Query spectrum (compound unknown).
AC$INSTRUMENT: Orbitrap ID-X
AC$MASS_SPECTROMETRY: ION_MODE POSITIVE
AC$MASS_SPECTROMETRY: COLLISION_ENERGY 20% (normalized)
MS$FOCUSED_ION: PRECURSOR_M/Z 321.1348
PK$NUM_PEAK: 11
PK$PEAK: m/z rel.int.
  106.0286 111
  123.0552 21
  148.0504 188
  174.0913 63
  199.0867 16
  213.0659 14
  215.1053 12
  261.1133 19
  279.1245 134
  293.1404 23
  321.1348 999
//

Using [M+H]+, the arithmetic 321.1348 - 1.0073 gives 320.1275 Da for M.
Q: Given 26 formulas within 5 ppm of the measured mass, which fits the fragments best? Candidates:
C9H18FN8O2P +0.3 ppm, 100%
C18H16N4O2 +0.6 ppm, 100%
C15H17FN4O3 -3.0 ppm, 97%
C13H17ClN8 +3.3 ppm, 93%
Coverage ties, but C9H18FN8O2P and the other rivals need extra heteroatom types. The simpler C18H16N4O2 is right (+0.6 ppm; RDBE 13).
What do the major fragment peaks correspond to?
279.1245 C16H15N4O+, loss of C2H2O
174.0913 C11H12NO+, loss of C7H5N3O
148.0504 C7H6N3O+, loss of C11H11NO
What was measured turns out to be c1cc(C)cc(N2CC(c3noc(-c4ccncc4)n3)CC2=O)c1, i.e. C18H16N4O2.
